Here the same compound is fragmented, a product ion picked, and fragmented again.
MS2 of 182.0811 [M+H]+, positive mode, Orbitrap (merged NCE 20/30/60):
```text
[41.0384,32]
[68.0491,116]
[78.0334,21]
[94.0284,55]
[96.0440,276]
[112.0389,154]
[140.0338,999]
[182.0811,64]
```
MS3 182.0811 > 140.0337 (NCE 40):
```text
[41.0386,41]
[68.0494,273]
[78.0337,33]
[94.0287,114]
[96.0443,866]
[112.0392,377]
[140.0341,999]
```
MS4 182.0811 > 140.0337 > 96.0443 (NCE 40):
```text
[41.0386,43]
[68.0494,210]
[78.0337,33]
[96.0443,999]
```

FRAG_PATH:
C9H12NO3+ -(C3H6)-> C6H6NO3+ -(CO2)-> C5H6NO+
Q: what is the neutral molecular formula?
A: C9H11NO3
Q: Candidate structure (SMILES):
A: CC(C)Oc1cncc(C(=O)O)c1
Q: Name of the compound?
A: 5-Isopropoxynicotinic acid
